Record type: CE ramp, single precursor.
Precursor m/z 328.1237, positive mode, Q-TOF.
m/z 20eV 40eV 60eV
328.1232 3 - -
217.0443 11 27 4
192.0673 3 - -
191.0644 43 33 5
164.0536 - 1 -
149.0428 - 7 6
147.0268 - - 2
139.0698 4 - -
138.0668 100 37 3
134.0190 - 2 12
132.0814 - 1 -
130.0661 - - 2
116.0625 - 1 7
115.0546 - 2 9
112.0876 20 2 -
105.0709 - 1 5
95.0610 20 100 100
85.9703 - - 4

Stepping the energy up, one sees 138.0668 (C6H8N3O+) lose its lead to 95.0610 (C5H7N2+).
1. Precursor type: [M+H]+
2. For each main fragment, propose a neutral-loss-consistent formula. 217.0443 C11H9N2OS+, 191.0644 C10H11N2S+, 138.0668 C6H8N3O+, 112.0876 C5H10N3+, 95.0610 C5H7N2+
3. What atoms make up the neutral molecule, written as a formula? C16H17N5OS
4. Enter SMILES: Cc1ccccc1-c1cnc(NC(=O)NCc2nccn2C)s1
5. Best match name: 1-[(1-methyl-1H-imidazol-2-yl)methyl]-3-[5-(2-methylphenyl)-1,3-thiazol-2-yl]urea
